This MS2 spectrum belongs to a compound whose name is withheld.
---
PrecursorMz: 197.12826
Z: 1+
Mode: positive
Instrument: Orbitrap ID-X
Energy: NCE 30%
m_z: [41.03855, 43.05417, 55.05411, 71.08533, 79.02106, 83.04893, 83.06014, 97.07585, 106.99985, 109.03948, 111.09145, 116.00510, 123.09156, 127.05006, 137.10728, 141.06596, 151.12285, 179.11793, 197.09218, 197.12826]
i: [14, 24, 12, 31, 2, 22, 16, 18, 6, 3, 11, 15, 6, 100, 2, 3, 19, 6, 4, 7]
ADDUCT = [M+H]+
FORMULA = C10H16N2O2
SMILES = Cc1c(C(=O)O)cnn1C(C)C(C)C
